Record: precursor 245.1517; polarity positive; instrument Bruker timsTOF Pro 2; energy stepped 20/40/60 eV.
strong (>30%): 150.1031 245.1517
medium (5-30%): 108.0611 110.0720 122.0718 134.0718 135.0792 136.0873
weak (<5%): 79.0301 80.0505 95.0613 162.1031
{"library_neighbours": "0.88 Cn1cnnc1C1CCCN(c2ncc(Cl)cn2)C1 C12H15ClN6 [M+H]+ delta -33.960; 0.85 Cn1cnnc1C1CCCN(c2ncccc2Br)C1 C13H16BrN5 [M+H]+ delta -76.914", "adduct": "[M+H]+", "candidate_formulas": "C9H17FN6O (-1.5 ppm), C12H16N6 (+3.2 ppm), C11H21ClN4 (-4.3 ppm), C6H18F2N6O2 (-6.2 ppm), C11H20N2O4 (+8.7 ppm); 8 CHNOPSFCl formulas within 10 ppm", "formula": "C12H16N6", "rdbe": "8", "smiles": "Cn1cnnc1C1CCCN(c2ncccn2)C1"}
